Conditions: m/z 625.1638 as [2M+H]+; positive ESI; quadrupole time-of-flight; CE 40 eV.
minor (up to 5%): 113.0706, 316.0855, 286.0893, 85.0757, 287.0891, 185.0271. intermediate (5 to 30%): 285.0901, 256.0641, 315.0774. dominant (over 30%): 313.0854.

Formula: C13H16N2O5S
Fragments: 313.0854 C13H17N2O5S+, 285.0901 C12H17N2O4S+, 256.0641 C11H14NO4S+
Smiles: CS(=O)(=O)c1cccc(OCC(=O)N2CCNC(=O)C2)c1
